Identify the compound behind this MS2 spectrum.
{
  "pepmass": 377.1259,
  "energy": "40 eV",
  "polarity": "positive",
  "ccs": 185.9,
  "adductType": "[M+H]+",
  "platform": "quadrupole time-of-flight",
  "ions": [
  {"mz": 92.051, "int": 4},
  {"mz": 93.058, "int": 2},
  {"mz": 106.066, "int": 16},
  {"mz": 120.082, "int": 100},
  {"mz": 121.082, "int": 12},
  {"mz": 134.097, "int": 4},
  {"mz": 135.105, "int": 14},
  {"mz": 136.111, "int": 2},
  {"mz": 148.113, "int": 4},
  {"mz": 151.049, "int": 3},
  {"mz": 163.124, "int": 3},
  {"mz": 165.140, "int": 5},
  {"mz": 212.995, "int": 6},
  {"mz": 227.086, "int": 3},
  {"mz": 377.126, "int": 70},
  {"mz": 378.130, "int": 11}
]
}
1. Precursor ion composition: C15H20F3N4O2S+
2. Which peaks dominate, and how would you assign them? 227.086 C10H15N2O2S+, 212.995 C5H4F3N2O2S+
3. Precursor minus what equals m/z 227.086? C5H5F3N2
4. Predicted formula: C15H19F3N4O2S
5. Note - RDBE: 7
6. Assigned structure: CC(C)C(CNS(=O)(=O)c1cnn(CC(F)(F)F)c1)c1cccnc1
